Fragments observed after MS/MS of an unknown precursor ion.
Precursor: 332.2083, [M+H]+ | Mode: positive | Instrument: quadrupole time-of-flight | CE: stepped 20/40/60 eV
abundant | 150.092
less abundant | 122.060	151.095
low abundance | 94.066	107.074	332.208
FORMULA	C17H25N5O2
NAME	1-ethyl-N,2,5-trimethyl-N-{[(2S,3S)-3-(1H-1,2,4-triazol-5-yl)oxolan-2-yl]methyl}-1H-pyrrole-3-carboxamide
SMILES	CCn1c(C)cc(C(=O)N(C)CC2OCCC2c2ncn[nH]2)c1C
